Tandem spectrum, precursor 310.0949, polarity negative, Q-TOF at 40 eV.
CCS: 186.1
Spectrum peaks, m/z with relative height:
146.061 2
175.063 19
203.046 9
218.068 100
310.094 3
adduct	[M-H]-
neutral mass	311.1018
precursor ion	C15H12N5O3-
fragments	218.068 C9H8N5O2-
formula	C15H13N5O3
rdbe	12
class	Azoles
groups	phenol; benzene ring; imidazole; pyrimidine
smiles	Cc1cn2c3c(=O)[nH]c(=O)n(C)c3nc2n1-c1cccc(O)c1
